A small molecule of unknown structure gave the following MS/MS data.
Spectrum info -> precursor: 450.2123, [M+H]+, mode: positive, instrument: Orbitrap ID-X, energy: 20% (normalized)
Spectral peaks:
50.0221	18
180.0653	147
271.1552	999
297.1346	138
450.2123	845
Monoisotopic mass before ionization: 449.2063
State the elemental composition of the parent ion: C24H28N5O4+
Peak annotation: 297.1346 C16H17N4O2+, 271.1552 C15H19N4O+, 180.0653 C9H10NO3+
Peak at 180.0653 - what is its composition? C9H10NO3+
Neutral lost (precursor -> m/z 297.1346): C8H11NO2
Suggest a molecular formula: C24H27N5O4
What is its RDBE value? 14
What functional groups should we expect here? methoxy, urea, benzene ring, piperazine
Annotated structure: COc1ccc(-c2ccc(N3CCN(C(=O)Nc4cc(OC)cc(OC)c4)CC3)nn2)cc1
